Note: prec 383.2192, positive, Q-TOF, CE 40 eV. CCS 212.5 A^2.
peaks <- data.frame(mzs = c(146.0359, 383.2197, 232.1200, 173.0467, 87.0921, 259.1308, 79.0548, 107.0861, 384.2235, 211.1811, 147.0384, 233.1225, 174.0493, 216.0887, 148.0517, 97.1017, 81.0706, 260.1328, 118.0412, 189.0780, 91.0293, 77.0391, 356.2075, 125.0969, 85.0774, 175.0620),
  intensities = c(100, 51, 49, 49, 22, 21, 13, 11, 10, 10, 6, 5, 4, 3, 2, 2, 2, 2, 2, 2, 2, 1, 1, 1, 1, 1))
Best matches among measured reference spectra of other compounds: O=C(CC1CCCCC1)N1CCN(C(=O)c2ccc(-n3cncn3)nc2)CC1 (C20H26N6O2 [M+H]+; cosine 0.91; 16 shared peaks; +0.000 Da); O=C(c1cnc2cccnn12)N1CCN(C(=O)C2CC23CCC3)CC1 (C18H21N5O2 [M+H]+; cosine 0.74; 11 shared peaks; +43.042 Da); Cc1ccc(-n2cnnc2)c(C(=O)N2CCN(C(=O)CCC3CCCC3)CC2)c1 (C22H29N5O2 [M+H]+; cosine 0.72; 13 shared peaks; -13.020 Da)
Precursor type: [M+H]+
From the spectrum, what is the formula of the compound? C20H26N6O2
What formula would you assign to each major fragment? 259.1308 C12H15N6O+; 232.1200 C11H14N5O+; 216.0887 C10H10N5O+; 211.1811 C12H23N2O+; 173.0467 C8H5N4O+; 107.0861 C8H11+; 87.0921 C4H11N2+; 79.0548 C6H7+
Propose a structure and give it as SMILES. C1CCCC1CCC(=O)N1CCN(C(=O)c2ccc(-n3cncn3)nc2)CC1
Structure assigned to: 3-cyclopentyl-1-{4-[6-(1H-1,2,4-triazol-1-yl)pyridine-3-carbonyl]piperazin-1-yl}propan-1-one
